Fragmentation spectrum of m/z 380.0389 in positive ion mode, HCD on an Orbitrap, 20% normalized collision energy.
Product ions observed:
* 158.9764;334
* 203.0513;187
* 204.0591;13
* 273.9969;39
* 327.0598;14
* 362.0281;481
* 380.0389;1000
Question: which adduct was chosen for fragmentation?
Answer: [M+H]+
Question: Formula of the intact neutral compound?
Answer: C17H15Cl2N3OS
Question: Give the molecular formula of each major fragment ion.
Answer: 362.0281 C17H14Cl2N3S+, 273.9969 C10H10Cl2N3S+, 158.9764 C7H5Cl2+
Question: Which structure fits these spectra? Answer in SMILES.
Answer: Cn1c(SCc2c(Cl)cccc2Cl)nnc1C(O)c1ccccc1
